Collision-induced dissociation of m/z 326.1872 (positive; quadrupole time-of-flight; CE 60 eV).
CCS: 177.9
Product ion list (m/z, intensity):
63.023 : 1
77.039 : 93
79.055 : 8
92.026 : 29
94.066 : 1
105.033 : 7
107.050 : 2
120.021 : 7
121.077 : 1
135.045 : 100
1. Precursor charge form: [M+H]+
2. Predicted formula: C19H23N3O2
3. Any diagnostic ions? 135.045 = methylenedioxybenzyl or methoxybenzoyl; 105.033 = benzoyl; 77.039 = phenyl
4. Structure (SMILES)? N1CCC(CN(Cc2cccnc2)C(=O)c2ccccc2OC)C1
